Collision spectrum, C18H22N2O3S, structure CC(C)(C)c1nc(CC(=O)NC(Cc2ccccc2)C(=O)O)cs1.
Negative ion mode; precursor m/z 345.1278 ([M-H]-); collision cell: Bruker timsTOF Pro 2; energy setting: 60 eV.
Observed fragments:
70.997 6
72.010 21 C2H2NO2-
83.994 2
91.055 8 C7H7-
103.056 100 C8H7-
118.067 5 C8H8N-
126.001 2 C5H4NOS-
147.045 73 C9H7O2-
148.053 3 C9H8O2-
164.071 3 C9H10NO2-
164.077 5
Collision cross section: 185.3
